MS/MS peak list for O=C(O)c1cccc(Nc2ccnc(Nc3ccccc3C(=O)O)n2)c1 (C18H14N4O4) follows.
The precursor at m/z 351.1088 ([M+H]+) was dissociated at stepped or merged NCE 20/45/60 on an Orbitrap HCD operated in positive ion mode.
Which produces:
128.0493(5)
162.0548(8)
168.0556(5)
169.0397(6)
172.0393(12)
186.0662(6)
189.0658(12)
258.0899(4)
259.0976(12)
260.0815(4)
261.0768(5)
261.1131(4)
277.1082(8)
287.0928(27)
289.1083(8)
305.1032(24)
306.0874(5)
315.0876(9)
333.0980(21)
351.1084(100)
